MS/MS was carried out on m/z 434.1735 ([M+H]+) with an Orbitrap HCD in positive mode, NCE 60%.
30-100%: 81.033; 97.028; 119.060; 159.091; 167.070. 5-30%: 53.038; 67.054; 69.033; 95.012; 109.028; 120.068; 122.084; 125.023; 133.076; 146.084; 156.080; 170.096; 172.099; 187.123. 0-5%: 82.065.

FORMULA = C21H27N3O5S
SMILES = CC(C)OCc1ccc(C(=O)N2CCC(N3c4ccccc4N(C)S3(=O)=O)CC2)o1
